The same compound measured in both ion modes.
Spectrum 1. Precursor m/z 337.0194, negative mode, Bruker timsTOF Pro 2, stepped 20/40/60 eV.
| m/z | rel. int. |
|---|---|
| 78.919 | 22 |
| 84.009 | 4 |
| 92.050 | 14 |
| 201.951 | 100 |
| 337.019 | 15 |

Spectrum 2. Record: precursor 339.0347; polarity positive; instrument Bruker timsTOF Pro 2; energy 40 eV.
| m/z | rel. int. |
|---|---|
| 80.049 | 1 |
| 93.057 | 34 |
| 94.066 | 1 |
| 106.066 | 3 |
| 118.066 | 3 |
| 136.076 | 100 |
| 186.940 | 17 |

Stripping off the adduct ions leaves 338.0267 from 337.0194 as [M-H]-, 338.0274 from 339.0347 as [M+H]+.
- What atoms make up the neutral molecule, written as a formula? C14H15BrN2O3
- Assign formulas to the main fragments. from the [M-H]- precursor, 201.951 C6H5BrNO2-; 92.050 C6H6N-; 84.009 C3H2NO2-; 78.919 Br-
- Give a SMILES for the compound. Cc1cc(Br)oc1C(=O)NC(CO)Cc1ccncc1
